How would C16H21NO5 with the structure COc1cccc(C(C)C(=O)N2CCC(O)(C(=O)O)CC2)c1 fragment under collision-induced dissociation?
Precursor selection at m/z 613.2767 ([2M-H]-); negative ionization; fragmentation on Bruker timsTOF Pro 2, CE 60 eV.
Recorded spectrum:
mz,intensity
144.0667,13
178.0866,10
306.1341,100
Collision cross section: 243.9
